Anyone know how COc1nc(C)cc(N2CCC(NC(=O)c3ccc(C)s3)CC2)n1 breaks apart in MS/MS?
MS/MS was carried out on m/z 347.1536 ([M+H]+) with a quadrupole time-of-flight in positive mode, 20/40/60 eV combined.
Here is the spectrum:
strong (>30%): 125.0060 [C6H5OS+] 347.1553 [C17H23N4O2S+]
medium (5-30%): 123.0557 [C6H7N2O+] 152.0822 [C7H10N3O+] 206.1292 [C11H16N3O+]
weak (<5%): 97.0112 [C5H5S+] 178.0979 [C9H12N3O+]
